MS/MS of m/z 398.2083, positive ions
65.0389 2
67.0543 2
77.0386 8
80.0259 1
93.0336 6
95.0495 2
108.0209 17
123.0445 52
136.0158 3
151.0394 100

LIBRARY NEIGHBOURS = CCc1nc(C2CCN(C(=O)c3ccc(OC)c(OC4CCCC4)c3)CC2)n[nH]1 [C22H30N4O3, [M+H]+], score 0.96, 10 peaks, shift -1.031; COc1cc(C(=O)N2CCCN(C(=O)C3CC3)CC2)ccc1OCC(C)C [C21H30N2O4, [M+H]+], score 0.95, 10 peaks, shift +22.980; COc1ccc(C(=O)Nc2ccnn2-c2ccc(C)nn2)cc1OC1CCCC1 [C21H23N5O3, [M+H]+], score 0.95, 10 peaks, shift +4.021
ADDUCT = [M+H]+
CANDIDATE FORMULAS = C22H33ClFNS (+1.0 ppm), C25H26F3N (-1.8 ppm), C22H27N3O4 (+2.2 ppm); 72 CHNOPSFCl formulas within 10 ppm
FORMULA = C22H27N3O4
RDBE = 11
GROUPS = amide, methoxy, benzene ring, pyridine, piperidine
SMILES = COc1cc(C(=O)N2CCC(C(=O)Nc3ccccn3)CC2)ccc1OC(C)C
INSTRUMENT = Bruker timsTOF Pro 2
COLLISION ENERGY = 60 eV
CCS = 198.4
